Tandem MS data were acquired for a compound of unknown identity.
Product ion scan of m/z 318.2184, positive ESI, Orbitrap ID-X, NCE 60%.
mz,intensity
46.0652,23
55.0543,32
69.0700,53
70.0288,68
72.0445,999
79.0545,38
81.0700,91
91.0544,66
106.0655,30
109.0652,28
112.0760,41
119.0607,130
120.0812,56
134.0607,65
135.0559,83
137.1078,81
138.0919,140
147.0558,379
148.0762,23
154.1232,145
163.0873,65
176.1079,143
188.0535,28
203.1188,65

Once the [M+H]+ adduct is accounted for, M = 318.2184 - 1.0073 = 317.2111 Da.
For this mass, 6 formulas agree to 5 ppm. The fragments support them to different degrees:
C11H27N9S +0.3 ppm, 16%
C15H28FN3O3 -1.1 ppm, 61%
C18H27N3O2 +2.5 ppm, 99%
C16H32NO3P -2.7 ppm, 58%
C17H32ClNO2 -3.3 ppm, 51%
Final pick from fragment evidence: C18H27N3O2, at +2.5 ppm, RDBE 7.
Interpretation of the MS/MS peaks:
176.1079 C11H14NO+, loss of C7H14N2O
154.1232 C9H16NO+, loss of C9H12N2O
147.0558 C8H7N2O+, loss of C10H21NO
138.0919 C8H12NO+, loss of C10H16N2O
119.0607 C7H7N2+, loss of C11H21NO2
81.0700 C6H9+, loss of C12H19N3O2
72.0445 C3H6NO+, loss of C15H22N2O
Product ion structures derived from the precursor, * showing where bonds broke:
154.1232 *C1CCC(C(=O)N(C)C)CC1
81.0700 *C1CCC(*)CC1
72.0445 *C(=O)N(C)C
Our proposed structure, CC(C)c1cncc(NC(=O)C2CCC(C(=O)N(C)C)CC2)c1, matches the formula C18H27N3O2.
